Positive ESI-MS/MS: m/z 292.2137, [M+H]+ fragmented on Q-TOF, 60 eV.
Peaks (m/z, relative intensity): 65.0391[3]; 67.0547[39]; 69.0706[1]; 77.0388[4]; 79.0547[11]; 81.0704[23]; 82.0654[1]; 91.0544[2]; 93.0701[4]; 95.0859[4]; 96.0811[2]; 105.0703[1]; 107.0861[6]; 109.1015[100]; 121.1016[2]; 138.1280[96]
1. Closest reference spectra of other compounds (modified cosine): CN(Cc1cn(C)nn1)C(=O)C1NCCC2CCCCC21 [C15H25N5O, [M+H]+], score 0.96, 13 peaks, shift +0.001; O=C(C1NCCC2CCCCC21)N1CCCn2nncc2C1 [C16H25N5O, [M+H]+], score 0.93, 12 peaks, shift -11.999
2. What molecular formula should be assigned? C15H25N5O
3. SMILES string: CCn1cc(CNC(=O)C2NCCC3CCCCC32)nn1
